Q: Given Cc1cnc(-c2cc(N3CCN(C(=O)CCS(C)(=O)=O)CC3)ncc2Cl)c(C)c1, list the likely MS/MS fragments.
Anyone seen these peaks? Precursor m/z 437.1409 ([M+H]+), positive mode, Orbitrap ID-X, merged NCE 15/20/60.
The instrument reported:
strong (>30%): 260.0952 [C14H15ClN3+] 437.1409 [C20H26ClN4O3S+]
medium (5-30%): 55.0179 [C3H3O+] 303.1375 [C16H20ClN4+] 98.0601 [C5H8NO+] 246.0795 [C13H13ClN3+] 357.1473 [C19H22ClN4O+] 73.0284 234.0795 [C12H13ClN3+]
weak (<5%): 224.1186 [C14H14N3+] 286.1111 [C16H17ClN3+] 258.0797 [C14H13ClN3+]
